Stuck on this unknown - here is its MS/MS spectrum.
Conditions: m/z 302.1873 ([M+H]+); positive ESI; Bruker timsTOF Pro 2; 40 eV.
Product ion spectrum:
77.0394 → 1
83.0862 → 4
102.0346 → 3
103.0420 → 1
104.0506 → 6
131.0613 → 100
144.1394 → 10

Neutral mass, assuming [M+H]+: 302.1873 - 1.0073 = 301.1800 Da.
Against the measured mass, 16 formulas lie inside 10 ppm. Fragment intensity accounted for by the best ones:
C14H24FN3O3 -0.5 ppm, 12%
C15H28NO3P -2.2 ppm, 12%
C8H25FN7O2P +2.9 ppm, 16%
C17H23N3O2 +3.3 ppm, 100%
C10H20FN9O +8.4 ppm, 17%
Result: C17H23N3O2 explains the most MS/MS signal at +3.3 ppm, RDBE 8.
The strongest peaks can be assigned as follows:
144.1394 C8H18NO+, loss of C9H6N2O
131.0613 C8H7N2+, loss of C9H17NO2
104.0506 C7H6N+, loss of C10H18N2O2
102.0346 C7H4N+, loss of C10H20N2O2
83.0862 C6H11+, loss of C11H13N3O2
Final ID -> CC1CCC(N(CCO)C(=O)CNc2ccc(C#N)cc2)C1 | C17H23N3O2
